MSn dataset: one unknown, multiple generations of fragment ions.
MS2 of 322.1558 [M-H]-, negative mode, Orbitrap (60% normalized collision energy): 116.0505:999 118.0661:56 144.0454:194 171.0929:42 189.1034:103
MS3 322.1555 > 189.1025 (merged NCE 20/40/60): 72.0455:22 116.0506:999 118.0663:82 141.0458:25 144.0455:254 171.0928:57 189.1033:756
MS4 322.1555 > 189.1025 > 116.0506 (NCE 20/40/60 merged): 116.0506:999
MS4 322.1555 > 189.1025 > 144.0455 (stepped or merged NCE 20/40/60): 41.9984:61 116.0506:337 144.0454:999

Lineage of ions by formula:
C19H20N3O2- -(C8H7NO)-> C11H13N2O- -(C3H7NO)-> C8H6N-
C19H20N3O2- -(C8H7NO)-> C11H13N2O- -(C2H7N)-> C9H6NO-
What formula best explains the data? C19H21N3O2. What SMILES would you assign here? CCNC(=O)C1Cc2ccccc2N1C(=O)NCc1ccccc1.
